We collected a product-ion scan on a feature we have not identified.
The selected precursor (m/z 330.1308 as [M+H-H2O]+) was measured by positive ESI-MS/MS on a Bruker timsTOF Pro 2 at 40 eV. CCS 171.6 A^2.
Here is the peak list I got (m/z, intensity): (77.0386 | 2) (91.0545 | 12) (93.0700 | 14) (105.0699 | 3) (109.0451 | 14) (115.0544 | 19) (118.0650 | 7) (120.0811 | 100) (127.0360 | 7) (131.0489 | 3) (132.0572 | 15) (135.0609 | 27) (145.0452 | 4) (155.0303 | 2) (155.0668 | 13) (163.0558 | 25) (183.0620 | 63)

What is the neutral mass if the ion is [M+H-H2O]+? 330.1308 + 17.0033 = 347.1341 Da.
65 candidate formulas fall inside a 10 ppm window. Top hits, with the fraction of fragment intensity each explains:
C16H20F3NO4 -1.0 ppm, 100%
C19H19F2NO3 +2.3 ppm, 100%
C11H18FN7O5 -3.6 ppm, 100%
In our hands C19H19F2NO3 and C16H20F3NO4 covered the product ions equally; we went with C19H19F2NO3 (+2.3 ppm, RDBE 10).
Key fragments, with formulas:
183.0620 C10H9F2O+, loss of C9H9NO
163.0558 C10H8FO+, loss of C9H10FNO
135.0609 C9H8F+, loss of C10H10FNO2
132.0572 C9H8O+, loss of C10H10F2NO
120.0811 C8H10N+, loss of C11H8F2O2
115.0544 C9H7+, loss of C10H11F2NO2
93.0700 C7H9+, loss of C12H9F2NO2
Give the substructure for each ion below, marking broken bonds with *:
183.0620 *C1Cc2ccccc2OC1C(F)F
132.0572 *C1Cc2ccccc2OC1*
120.0811 *Cc1ccccc1CN*
Verdict: O=C(NCc1ccccc1CO)C1Cc2ccccc2OC1C(F)F (formula C19H19F2NO3).
